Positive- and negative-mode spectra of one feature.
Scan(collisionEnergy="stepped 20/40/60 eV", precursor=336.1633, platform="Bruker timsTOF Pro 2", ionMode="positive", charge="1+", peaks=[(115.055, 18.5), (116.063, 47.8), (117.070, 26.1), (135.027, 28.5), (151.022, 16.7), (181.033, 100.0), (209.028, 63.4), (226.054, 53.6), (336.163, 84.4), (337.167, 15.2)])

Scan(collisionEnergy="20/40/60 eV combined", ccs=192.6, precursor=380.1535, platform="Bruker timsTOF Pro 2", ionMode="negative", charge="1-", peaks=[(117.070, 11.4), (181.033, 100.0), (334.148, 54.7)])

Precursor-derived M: 335.1560 from 336.1633 as [M+H]+; 335.1553 from 380.1535 as [M+HCOO]-.
formula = C18H25NO3S
fragments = from the [M+HCOO]- precursor, 334.148 C18H24NO3S-; 181.033 C9H9O2S-; 117.070 C9H9-
name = N-(3,4-dimethylcyclohexyl)-1,1-dioxo-3,4-dihydro-2H-1lambda6-benzothiopyran-4-carboxamide
smiles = CC1CCC(NC(=O)C2CCS(=O)(=O)c3ccccc32)CC1C
